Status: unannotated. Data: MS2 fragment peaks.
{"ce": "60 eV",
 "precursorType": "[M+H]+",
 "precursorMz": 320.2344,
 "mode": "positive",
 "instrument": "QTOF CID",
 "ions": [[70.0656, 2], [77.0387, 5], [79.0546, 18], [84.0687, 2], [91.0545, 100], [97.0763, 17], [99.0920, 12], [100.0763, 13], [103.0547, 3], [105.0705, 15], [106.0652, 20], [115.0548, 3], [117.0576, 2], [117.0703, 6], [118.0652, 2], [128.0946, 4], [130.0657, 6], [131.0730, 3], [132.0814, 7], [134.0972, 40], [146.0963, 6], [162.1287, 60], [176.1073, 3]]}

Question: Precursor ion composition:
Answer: C18H30N3O2+
Question: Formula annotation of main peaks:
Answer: 162.1287 C11H16N+; 134.0972 C9H12N+; 106.0652 C7H8N+; 91.0545 C7H7+; 79.0546 C6H7+
Question: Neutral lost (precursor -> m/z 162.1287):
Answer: C7H14N2O2
Question: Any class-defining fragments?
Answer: 91.0545 = benzyl/tropylium
Question: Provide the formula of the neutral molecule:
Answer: C18H29N3O2
Question: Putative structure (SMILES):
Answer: CCN(CC)C(=O)C(c1ccccc1)N1CCN(CCO)CC1
